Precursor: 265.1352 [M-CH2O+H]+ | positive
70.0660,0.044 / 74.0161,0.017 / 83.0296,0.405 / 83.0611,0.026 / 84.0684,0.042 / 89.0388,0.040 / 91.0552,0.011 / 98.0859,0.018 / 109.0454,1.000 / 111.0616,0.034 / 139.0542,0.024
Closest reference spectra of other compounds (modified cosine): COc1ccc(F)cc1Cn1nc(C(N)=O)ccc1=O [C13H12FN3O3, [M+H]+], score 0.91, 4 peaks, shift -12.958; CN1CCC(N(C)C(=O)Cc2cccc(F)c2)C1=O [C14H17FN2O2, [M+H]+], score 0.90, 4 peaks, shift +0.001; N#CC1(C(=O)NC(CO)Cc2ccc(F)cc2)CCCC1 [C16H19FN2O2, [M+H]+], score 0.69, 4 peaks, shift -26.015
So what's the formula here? C15H19FN2O3
Proposed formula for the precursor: C14H18FN2O2+
Major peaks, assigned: 111.0616 C7H8F+; 109.0454 C7H6F+; 89.0388 C7H5+; 84.0684 C4H8N2+; 83.0296 C5H4F+; 70.0660 C4H8N+
Do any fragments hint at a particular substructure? 109.0454 = fluorobenzyl
Elucidated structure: COc1cc(F)cc(CNC(=O)C2CC(C)CC(=O)N2)c1
Name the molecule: (2S,4S)-N-[(3-fluoro-5-methoxyphenyl)methyl]-4-methyl-6-oxopiperidine-2-carboxamide
Which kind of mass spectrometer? Bruker timsTOF Pro 2
Energy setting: 60 eV
CCS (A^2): 178.5
